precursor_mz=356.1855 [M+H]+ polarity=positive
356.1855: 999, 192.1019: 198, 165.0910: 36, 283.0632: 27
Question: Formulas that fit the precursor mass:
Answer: C21H25NO4 (-0.4 ppm), C14H31ClN3O3P (-2.6 ppm), C16H25F4NO3 (+3.3 ppm), C16H34ClNOS2 (+3.3 ppm), C14H22F5N5 (-3.7 ppm); 22 CHNOPSFCl formulas within 5 ppm
Question: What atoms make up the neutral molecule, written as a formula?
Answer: C21H25NO4
Question: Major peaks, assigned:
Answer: 192.1019 C11H14NO2+; 165.0910 C10H13O2+
Question: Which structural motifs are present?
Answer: methoxy; tertiary amine; benzene ring
Question: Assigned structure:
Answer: COc1cc2c(cc1OC)C1Cc3ccc(OC)c(OC)c3CN1CC2
Question: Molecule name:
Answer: Rotundine
Question: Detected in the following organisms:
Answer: Corydalis cava, Stephania venosa, Corydalis yanhusuo, Corydalis pallida and 47 more
Question: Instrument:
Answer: Orbitrap ID-X
Question: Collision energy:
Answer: 20% (normalized)
